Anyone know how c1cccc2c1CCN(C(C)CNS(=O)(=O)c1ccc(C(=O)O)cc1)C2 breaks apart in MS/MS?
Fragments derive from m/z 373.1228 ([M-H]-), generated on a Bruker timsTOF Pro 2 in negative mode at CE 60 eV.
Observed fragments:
+++ (over 30%): 92.0505 141.0019 [C6H5O2S-] 156.0121 [C6H6NO2S-]
++ (5 to 30%): 63.9641 [O2S-] 76.0324 [C6H4-] 77.0397 [C6H5-] 91.0431 93.0336 [C6H5O-] 139.9940 [C6H4O2S-]
+ (up to 5%): 79.9818 [H2NO2S-] 86.0054 90.0343 196.0438 [C9H10NO2S-]
